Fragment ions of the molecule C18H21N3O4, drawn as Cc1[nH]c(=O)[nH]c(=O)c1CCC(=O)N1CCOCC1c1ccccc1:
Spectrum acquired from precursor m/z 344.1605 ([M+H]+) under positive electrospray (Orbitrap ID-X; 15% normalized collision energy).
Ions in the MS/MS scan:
139.0502:2 164.1069:89 181.0608:100 224.1032:20 344.1603:11
